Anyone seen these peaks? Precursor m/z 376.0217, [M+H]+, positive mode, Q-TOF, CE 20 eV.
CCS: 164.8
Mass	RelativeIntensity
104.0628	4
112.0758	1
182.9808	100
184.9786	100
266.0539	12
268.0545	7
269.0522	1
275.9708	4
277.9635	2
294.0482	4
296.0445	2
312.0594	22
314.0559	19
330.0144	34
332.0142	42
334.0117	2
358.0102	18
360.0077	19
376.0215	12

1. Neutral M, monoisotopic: 375.0140
2. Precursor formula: C14H19BrNO4S+
3. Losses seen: H2O (water) to 358.0102, CH2O2 (formic acid (or H2O + CO)) to 330.0144
4. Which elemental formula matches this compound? C14H18BrNO4S
5. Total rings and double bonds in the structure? 6
6. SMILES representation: O=C(O)C1CCN(S(=O)(=O)CCc2ccccc2Br)CC1
